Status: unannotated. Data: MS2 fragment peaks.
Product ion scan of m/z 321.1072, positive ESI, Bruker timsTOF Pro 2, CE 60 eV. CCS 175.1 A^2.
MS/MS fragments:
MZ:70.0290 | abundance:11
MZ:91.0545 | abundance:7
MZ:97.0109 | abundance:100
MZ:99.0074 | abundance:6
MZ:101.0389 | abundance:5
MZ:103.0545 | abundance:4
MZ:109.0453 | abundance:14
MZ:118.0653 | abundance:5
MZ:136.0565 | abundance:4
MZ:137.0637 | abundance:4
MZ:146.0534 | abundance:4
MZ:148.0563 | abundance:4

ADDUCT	[M+H]+
NEUTRAL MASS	320.0995
DIAGNOSTIC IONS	109.0453 = fluorobenzyl, 91.0545 = benzyl/tropylium
FORMULA	C16H17FN2O2S
SMILES	O=C(NCc1cccs1)N1CCOC(c2cccc(F)c2)C1
